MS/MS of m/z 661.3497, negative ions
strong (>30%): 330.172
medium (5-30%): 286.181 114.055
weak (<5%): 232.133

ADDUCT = [2M-H]-
FORMULA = C19H25NO4
SMILES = O=C(O)C1CCN(C(=O)CCc2cccc(OC3CCCC3)c2)C1
NAME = 1-{3-[3-(cyclopentyloxy)phenyl]propanoyl}pyrrolidine-3-carboxylic acid
INSTRUMENT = Bruker timsTOF Pro 2
COLLISION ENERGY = 40 eV
CCS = 255.8
